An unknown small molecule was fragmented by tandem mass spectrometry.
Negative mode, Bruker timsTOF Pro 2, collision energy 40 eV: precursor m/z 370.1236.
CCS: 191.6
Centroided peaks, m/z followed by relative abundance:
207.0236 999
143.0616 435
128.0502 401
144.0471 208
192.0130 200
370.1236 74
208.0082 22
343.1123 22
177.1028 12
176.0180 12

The [M-H]- assignment implies a neutral mass of 370.1236 + 1.0073 = 371.1309 Da.
My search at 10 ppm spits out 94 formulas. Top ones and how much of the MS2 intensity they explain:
C12H21N9OS2 -0.5 ppm, 100%
C19H21N3O3S +1.4 ppm, 100%
C16H22FN3O4S -1.7 ppm, 100%
C11H17N9O6 +1.9 ppm, 100%
C14H16F3N7O2 -2.4 ppm, 100%
Candidates C19H21N3O3S and C11H17N9O6 explain the spectrum equally; C19H21N3O3S is correct (+1.4 ppm, RDBE 11).
Top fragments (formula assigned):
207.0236 C9H7N2O2S-, loss of C10H13NO
192.0130 C9H6NO2S-, loss of C10H14N2O
144.0471 C9H6NO-, loss of C10H14N2O2S
143.0616 C9H7N2-, loss of C10H13NO3S
Fragment-to-structure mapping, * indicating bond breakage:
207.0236 *NS(=O)(=O)c1cccc2cnccc12
192.0130 *S(=O)(=O)c1cccc2cnccc12
The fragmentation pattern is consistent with Cc1c(C2CCCCC2)noc1NS(=O)(=O)c1cccc2cnccc12, formula C19H21N3O3S.
